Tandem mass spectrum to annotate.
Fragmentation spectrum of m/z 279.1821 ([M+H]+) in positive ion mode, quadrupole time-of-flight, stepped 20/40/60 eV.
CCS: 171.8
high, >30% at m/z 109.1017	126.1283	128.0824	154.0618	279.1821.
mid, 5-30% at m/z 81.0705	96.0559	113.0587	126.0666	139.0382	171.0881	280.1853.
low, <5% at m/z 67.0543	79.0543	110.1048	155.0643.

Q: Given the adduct [M+H]+, what is the neutral mass? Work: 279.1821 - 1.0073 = 278.1748 Da.
Entry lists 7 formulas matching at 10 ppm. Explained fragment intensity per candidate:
C14H22N4O2 +2.0 ppm, 94%
C11H23FN4O3 -2.1 ppm, 59%
C12H27N2O3P -4.0 ppm, 37%
C13H27ClN2O2 -4.6 ppm, 14%
C9H23ClN8 +5.0 ppm, 37%
Scoring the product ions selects C14H22N4O2 (mass error +2.0 ppm, RDBE 6).
Annotated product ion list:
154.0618 C6H8N3O2+, loss of C8H15N
128.0824 C5H10N3O+, loss of C9H13NO
126.1283 C8H16N+, loss of C6H7N3O2
109.1017 C8H13+, loss of C6H10N4O2
96.0559 C4H6N3+, loss of C10H17NO2
Compound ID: 1-[(cyclohept-4-en-1-yl)methyl]-3-(3-methoxy-1-methyl-1H-pyrazol-4-yl)urea; molecular formula C14H22N4O2; SMILES COc1nn(C)cc1NC(=O)NCC1CCC=CCC1
